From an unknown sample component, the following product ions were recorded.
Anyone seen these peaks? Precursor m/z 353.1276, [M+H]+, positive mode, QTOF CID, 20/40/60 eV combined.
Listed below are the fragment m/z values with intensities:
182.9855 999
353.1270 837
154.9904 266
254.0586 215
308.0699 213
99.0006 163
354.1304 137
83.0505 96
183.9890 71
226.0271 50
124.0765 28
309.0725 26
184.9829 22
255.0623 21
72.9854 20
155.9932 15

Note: [M+H]+ assumed; M = 353.1276 - 1.0073 = 352.1203 Da.
The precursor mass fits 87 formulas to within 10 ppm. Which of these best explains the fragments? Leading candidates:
C11H24F3N2O3PS +1.7 ppm, 75%
C10H20F4N4O3S +3.1 ppm, 75%
C17H21ClN2O4 +3.8 ppm, 83%
C16H21N2O5P +4.3 ppm, 83%
C16H21N2O5P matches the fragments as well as C17H21ClN2O4; still, the formula is C17H21ClN2O4 (+3.8 ppm, RDBE 8).
Diagnostic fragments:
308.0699 C15H15ClNO4+, loss of dimethylamine or ethylamine (C2H7N)
254.0586 C12H13ClNO3+, loss of C5H9NO
182.9855 C8H4ClO3+, loss of C9H18N2O
154.9904 C7H4ClO2+, loss of C10H18N2O2
99.0006 C5H4Cl+, loss of C12H18N2O4
Substructures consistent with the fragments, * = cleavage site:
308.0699 *CCN(CC1(*)CCOC1)C(=O)c1cc(Cl)c2c(c1)OCO2
182.9855 *C(=O)c1cc(Cl)c2c(c1)OCO2
154.9904 *c1cc(Cl)c2c(c1)OCO2
Match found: C17H21ClN2O4 / CCN1CCN(C(=O)c2cc(Cl)c3c(c2)OCO3)CC12CCOC2
